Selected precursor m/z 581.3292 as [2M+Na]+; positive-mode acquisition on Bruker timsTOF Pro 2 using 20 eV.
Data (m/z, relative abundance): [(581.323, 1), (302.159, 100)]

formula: C13H21N5O2
rdbe: 6
